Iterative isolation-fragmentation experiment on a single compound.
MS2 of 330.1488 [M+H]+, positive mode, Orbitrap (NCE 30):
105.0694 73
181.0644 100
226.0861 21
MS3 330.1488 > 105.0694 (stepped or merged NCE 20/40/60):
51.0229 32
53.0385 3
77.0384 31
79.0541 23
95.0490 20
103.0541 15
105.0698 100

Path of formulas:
C22H20NO2+ -(C14H11NO2)-> C8H9+
{"formula": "C22H19NO2", "smiles": "CC(NC(=O)C1c2ccccc2Oc2ccccc21)c1ccccc1"}
